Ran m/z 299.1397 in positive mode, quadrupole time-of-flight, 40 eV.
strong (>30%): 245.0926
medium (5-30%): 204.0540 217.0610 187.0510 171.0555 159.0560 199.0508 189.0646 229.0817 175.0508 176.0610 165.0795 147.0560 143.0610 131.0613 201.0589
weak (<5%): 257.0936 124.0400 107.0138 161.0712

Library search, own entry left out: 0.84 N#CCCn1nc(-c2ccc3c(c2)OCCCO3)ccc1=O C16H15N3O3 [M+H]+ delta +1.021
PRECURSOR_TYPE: [M+H]+
Empirical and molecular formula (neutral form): C17H18N2O3
Structural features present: benzene ring
Compound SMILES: c1(=O)ccc(-c2ccc3c(c2)OCCCO3)nn1CC1CC1
